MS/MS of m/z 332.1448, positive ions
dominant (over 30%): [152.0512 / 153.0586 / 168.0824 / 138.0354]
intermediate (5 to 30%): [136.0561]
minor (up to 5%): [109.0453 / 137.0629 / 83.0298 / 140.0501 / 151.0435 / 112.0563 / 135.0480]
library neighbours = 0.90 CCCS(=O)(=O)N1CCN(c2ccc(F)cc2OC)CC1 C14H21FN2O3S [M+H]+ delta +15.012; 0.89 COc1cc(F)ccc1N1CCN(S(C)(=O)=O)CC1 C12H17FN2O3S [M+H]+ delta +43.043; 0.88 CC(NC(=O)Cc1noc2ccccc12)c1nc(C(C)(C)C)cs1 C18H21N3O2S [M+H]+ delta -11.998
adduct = [M+H]+
formula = C14H22FN3O3S
groups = methoxy; aniline nitrogen; sulfonamide; benzene ring; piperazine; aryl fluoride
smiles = CCCNS(=O)(=O)N1CCN(c2ccc(F)cc2OC)CC1
name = 4-(4-fluoro-2-methoxyphenyl)-N-propylpiperazine-1-sulfonamide
instrument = Bruker timsTOF Pro 2
collision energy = 60 eV
